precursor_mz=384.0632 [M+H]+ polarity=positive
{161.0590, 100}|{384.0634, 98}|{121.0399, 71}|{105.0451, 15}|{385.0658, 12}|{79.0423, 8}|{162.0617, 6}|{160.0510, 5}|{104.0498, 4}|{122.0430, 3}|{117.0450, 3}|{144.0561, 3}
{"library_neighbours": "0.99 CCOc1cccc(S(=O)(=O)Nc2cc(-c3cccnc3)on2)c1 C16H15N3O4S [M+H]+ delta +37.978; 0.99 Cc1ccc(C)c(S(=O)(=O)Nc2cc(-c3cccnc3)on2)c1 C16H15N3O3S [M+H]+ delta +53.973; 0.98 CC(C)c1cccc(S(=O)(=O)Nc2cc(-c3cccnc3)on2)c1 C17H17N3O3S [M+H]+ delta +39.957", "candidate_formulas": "C12H18ClN3O7S (+1.4 ppm), C16H12F3N3O3S (+2.0 ppm), C14H12F2N5O4P (-9.3 ppm); 178 CHNOPSFCl formulas within 10 ppm", "formula": "C16H12F3N3O3S", "fragments": "160.0510 C8H6N3O+", "name": "4-methyl-N-[5-(pyridin-3-yl)-1,2-oxazol-3-yl]-3-(trifluoromethyl)benzene-1-sulfonamide", "smiles": "Cc1ccc(S(=O)(=O)Nc2cc(-c3cccnc3)on2)cc1C(F)(F)F", "instrument": "Bruker timsTOF Pro 2", "collision_energy": "20/40/60 eV combined", "ccs": "189.4"}
